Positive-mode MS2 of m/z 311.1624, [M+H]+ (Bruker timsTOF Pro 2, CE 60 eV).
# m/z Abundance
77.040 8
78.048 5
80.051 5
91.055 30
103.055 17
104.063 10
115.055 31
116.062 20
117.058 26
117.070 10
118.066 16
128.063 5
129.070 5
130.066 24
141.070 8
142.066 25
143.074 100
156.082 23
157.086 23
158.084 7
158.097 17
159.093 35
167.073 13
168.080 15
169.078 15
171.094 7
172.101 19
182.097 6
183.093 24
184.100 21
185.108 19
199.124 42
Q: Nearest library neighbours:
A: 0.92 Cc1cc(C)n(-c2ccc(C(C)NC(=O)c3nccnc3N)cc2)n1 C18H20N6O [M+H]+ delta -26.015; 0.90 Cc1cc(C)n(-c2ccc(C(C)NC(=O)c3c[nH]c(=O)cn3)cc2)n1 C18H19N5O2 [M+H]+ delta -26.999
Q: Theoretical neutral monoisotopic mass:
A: 310.1542
Q: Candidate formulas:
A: C13H27FN2OS2 (+0.8 ppm), C13H27O6P (+1.9 ppm), C16H18N6O (+2.9 ppm), C12H26N2O5S (-3.6 ppm), C18H24F2S (-5.0 ppm); 32 CHNOPSFCl formulas within 10 ppm
Q: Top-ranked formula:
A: C16H18N6O
Q: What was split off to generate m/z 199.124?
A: C3H4N4O
Q: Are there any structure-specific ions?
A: 91.055 = benzyl/tropylium
Q: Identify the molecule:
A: N-{1-[4-(3,5-dimethyl-1H-pyrazol-1-yl)phenyl]ethyl}-1H-1,2,3-triazole-4-carboxamide
Q: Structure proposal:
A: Cc1cc(C)n(-c2ccc(C(C)NC(=O)c3c[nH]nn3)cc2)n1
